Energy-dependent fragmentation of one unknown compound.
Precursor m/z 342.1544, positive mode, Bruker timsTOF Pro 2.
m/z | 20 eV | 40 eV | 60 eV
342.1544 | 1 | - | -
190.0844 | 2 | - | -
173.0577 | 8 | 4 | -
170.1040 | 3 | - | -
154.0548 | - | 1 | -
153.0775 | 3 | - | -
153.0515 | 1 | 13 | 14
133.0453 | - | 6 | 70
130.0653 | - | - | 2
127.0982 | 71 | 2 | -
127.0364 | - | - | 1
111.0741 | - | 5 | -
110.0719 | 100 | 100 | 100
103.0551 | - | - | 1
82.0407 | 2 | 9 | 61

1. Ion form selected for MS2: [M+H]+
2. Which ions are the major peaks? 153.0515 C9H7F2+; 133.0453 C9H6F+; 127.0982 C5H11N4+
3. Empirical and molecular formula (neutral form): C15H18F3N5O
4. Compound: 3-[(2-ethyl-2H-1,2,3-triazol-4-yl)methyl]-1-{1-[2-(trifluoromethyl)phenyl]ethyl}urea
5. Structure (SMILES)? CCn1ncc(CNC(=O)NC(C)c2ccccc2C(F)(F)F)n1
